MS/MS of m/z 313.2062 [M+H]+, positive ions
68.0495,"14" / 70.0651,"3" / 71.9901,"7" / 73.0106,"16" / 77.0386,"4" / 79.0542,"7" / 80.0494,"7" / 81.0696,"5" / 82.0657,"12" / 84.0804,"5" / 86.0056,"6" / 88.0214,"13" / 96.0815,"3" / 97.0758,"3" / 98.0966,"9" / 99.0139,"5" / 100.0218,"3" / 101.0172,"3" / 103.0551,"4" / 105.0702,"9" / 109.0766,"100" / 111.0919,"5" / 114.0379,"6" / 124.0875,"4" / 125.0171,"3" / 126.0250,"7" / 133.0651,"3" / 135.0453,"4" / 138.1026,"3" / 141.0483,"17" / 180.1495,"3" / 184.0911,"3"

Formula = C15H28N4OS
Smiles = CC1CN(c2nc(C(C)(C)C)ns2)CCN1CC(C)(C)O
Instrument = Bruker timsTOF Pro 2
Collision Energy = 60 eV
Ccs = 184.1
